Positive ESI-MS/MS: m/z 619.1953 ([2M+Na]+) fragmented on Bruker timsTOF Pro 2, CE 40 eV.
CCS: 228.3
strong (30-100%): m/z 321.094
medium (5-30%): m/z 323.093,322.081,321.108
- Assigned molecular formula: C13H13F3N4O
- What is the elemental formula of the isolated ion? C26H26F6N8NaO2+
- Assigned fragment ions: 321.094 C13H13F3N4NaO+
- Equivalents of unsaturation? 8
